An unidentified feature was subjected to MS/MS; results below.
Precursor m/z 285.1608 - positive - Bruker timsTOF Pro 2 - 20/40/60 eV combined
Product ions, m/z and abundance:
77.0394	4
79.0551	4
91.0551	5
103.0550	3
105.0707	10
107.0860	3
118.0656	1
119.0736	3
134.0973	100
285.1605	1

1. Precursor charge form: [M+H]+
2. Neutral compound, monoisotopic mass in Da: 284.1525
3. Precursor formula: C17H21N2O2+
4. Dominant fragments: 134.0973 C9H12N+; 107.0860 C8H11+; 105.0707 C8H9+; 103.0550 C8H7+; 91.0551 C7H7+; 79.0551 C6H7+; 77.0394 C6H5+
5. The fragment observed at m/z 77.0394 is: C6H5+
6. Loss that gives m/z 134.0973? C8H9NO2
7. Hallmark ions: 77.0394 = phenyl
8. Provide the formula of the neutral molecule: C17H20N2O2
9. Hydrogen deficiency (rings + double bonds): 9
10. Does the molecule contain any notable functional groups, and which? amide; methoxy; aniline nitrogen; benzene ring
11. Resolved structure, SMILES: COc1ccc(NC(=O)CNc2cc(C)cc(C)c2)cc1
